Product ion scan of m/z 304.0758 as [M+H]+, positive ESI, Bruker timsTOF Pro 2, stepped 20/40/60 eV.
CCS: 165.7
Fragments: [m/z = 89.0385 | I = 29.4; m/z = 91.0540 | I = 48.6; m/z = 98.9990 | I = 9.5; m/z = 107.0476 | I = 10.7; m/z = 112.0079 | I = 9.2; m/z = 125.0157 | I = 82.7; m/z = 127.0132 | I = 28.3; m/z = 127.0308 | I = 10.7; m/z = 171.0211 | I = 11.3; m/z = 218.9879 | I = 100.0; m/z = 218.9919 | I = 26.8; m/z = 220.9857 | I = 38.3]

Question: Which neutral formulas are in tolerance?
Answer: C13H18ClNO3S (-3.5 ppm), C8H15F2N3O5S (-5.0 ppm), C9H19FNO5PS (-6.7 ppm), C9H11F2N7OS (-9.4 ppm), C9H17ClF2N3O2P (-9.8 ppm); 52 CHNOPSFCl formulas within 10 ppm
Question: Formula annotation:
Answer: C13H18ClNO3S
Question: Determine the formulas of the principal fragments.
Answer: 218.9879 C8H8ClO3S+; 127.0308 C7H8Cl+; 125.0157 C7H6Cl+; 107.0476 C7H7O+; 91.0540 C7H7+; 89.0385 C7H5+
Question: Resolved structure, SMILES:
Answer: COc1cc(C)c(Cl)cc1S(=O)(=O)NC1CCCC1
